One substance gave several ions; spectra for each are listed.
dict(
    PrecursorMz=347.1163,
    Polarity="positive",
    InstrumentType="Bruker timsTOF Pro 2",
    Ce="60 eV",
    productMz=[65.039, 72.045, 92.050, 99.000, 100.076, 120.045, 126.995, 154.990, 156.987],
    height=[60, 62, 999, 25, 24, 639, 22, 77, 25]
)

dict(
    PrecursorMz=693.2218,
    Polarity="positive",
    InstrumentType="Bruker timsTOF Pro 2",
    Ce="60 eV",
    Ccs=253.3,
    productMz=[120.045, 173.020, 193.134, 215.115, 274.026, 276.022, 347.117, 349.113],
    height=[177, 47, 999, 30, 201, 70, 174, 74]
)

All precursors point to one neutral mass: 346.1090 from 347.1163 as [M+H]+, 346.1073 from 693.2218 as [2M+H]+.
1. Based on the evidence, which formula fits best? C18H19ClN2O3
2. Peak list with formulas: from the [M+H]+ precursor, 154.990 C7H4ClO2+, 120.045 C7H6NO+, 92.050 C6H6N+, 72.045 C3H6NO+, 65.039 C5H5+
3. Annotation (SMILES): CCN(CC)C(=O)c1cccc(NC(=O)c2cc(Cl)ccc2O)c1
